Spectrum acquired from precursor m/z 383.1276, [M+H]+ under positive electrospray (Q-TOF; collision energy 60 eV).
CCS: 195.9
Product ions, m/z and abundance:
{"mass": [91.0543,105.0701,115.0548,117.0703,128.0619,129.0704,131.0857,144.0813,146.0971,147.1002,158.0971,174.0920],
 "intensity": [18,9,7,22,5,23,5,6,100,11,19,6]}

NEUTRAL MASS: 382.1197
PRECURSOR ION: C20H20ClN4O2+
FRAGMENTS: 146.0971 C10H12N+, 129.0704 C10H9+, 117.0703 C9H9+
FORMULA: C20H19ClN4O2
RDBE: 13
GROUPS: amide, tertiary amine, benzene ring, pyrrolidine, aryl chloride
SMILES: NC(=O)C1(c2ccccc2)CCN(Cc2nc(-c3ccc(Cl)cc3)no2)C1
